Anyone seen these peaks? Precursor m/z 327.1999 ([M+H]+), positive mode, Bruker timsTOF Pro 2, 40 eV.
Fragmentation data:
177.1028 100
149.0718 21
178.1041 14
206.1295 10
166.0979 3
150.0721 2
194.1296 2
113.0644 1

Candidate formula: C16H24F2N4O
Elucidated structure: N(CC1CCNCC1(F)F)C(=O)c1ccc(N(CC)CC)nc1
